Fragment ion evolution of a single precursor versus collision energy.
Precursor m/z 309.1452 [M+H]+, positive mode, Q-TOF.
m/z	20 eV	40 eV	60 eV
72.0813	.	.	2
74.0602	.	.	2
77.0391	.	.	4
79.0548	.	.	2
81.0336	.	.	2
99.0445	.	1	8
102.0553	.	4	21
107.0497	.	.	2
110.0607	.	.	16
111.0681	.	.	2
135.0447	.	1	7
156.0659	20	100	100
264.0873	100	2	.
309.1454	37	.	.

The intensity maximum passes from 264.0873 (C13H14NO5+) at low energy to 156.0659 (C7H10NO3+) at high energy.
formula	C15H20N2O5
smiles	CN(C)CCN(CC(=O)O)C(=O)C1COc2ccccc2O1
